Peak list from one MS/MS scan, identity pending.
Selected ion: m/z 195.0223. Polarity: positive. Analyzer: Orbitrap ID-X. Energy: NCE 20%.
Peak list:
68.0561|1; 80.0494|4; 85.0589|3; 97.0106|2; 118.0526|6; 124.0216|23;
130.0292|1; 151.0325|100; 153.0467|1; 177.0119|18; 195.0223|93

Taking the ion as [M+H]+, the neutral mass is 195.0223 - 1.0073 = 194.0150 Da.
5 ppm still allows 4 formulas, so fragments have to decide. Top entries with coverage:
C8H6N2O2S +0.1 ppm, 97%
C7H8ClFO3 +2.2 ppm, 0%
C8H3F5 -2.4 ppm, 0%
C6H8FO4P +3.1 ppm, 0%
m/z 151.0325 -> C7H7N2S+ (from C8H6N2O2S); no match within C8H3F5.
Selected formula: C8H6N2O2S (error +0.1 ppm, RDBE 7).
Given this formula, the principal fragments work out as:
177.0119 C8H5N2OS+, loss of water (H2O)
151.0325 C7H7N2S+, loss of carbon dioxide (CO2)
Solution: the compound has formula C8H6N2O2S and SMILES O=C(O)c1ccc(-c2ccn[nH]2)s1.
